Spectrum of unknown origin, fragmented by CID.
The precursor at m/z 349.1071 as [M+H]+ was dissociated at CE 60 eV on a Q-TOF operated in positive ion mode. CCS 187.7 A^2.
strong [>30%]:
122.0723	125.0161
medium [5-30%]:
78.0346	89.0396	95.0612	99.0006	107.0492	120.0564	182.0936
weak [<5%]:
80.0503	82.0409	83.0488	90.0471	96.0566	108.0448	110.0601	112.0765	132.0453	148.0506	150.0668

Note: [M+H]+ assumed; M = 349.1071 - 1.0073 = 348.0998 Da.
Got 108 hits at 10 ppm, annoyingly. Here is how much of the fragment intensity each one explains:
C11H14F2N6O5 +1.3 ppm, 100%
C14H16N6O3S -1.8 ppm, 100%
C13H20N2O7S +2.0 ppm, 100%
C16H17ClN4O3 +2.6 ppm, 100%
Fragments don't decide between C16H17ClN4O3 and C11H14F2N6O5 here. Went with C16H17ClN4O3 (+2.6 ppm, RDBE 10).
Peak-by-peak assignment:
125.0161 C7H6Cl+, loss of C9H12N4O3; chlorobenzyl
120.0564 C6H6N3+, loss of C10H12ClNO3
90.0471 C7H6+, loss of C9H12ClN4O3
89.0396 C7H5+, loss of C9H13ClN4O3
82.0409 C3H4N3+, loss of C13H14ClNO3
Q: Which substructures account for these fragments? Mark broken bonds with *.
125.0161 *Cc1ccc(Cl)cc1
120.0564 *c1nnc2n1CCC(*)C2
90.0471 *Cc1ccc(*)cc1
89.0396 *Cc1ccc(*)cc1
Spectrum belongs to methyl 3-{[(4-chlorophenyl)methyl]carbamoyl}-5H,6H,7H,8H-[1,2,4]triazolo[4,3-a]pyridine-7-carboxylate (C16H17ClN4O3); structure given as COC(=O)C1CCn2c(nnc2C(=O)NCc2ccc(Cl)cc2)C1.
